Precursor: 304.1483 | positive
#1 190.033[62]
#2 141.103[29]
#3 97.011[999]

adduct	[M+H]+
formula	C16H21N3OS
precursor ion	C16H22N3OS+
fragments	190.033 C10H8NOS+, 97.011 C5H5S+
smiles	CNCC1CCN(C(=O)c2cccn2Cc2cccs2)C1
name	methyl[(1-{1-[(thiophen-2-yl)methyl]-1H-pyrrole-2-carbonyl}pyrrolidin-3-yl)methyl]amine
instrument	Bruker timsTOF Pro 2
collision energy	40 eV
ccs	161.7
